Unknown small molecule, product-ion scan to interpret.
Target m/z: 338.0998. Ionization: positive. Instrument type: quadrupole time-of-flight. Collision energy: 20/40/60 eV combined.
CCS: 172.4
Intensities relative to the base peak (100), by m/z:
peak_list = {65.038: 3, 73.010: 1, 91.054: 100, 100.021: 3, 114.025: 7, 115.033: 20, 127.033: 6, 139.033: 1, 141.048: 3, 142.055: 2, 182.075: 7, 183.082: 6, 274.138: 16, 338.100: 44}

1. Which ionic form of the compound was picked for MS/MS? [M+H]+
2. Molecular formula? C15H19N3O2S2
3. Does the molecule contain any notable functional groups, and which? aniline nitrogen; sulfonamide; benzene ring; piperazine; thiazole
4. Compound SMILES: Cc1cnc(N2CCN(S(=O)(=O)Cc3ccccc3)CC2)s1
